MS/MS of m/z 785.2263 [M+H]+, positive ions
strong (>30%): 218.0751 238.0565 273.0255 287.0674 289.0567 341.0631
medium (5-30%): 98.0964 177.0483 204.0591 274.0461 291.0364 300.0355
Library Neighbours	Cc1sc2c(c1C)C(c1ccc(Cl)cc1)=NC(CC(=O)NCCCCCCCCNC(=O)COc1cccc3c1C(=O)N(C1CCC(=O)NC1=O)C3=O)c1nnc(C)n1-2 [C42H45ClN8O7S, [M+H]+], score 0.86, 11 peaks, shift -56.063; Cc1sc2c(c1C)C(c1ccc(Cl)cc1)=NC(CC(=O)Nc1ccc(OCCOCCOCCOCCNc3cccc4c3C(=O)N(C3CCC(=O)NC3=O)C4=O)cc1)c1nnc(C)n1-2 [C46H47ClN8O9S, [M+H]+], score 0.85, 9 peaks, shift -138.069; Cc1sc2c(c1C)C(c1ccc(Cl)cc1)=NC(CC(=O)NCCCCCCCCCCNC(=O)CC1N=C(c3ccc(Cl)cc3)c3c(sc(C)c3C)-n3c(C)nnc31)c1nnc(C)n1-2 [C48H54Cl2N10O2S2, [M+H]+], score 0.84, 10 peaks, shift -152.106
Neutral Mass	784.2194
Formula	C38H37ClN8O7S
Precursor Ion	C38H38ClN8O7S+
Fragments	274.0461 C12H8N3O5+, 218.0751 C11H12N3S+, 204.0591 C10H10N3S+
Smiles	Cc1sc2c(c1C)C(c1ccc(Cl)cc1)=NC(CC(=O)NCCCCNC(=O)COc1cccc3c1C(=O)N(C1CCC(=O)NC1=O)C3=O)c1nnc(C)n1-2
Name	dBET1
Instrument	Orbitrap ID-X
Collision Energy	60% (normalized)
